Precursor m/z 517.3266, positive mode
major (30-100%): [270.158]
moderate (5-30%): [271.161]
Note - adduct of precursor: [2M+Na]+
Monoisotopic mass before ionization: 247.1685
What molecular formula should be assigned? C14H21N3O
What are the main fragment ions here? 270.158 C14H21N3NaO+
From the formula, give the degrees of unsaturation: 6
MS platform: Bruker timsTOF Pro 2
Collision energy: 20 eV
Collision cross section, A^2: 226.4
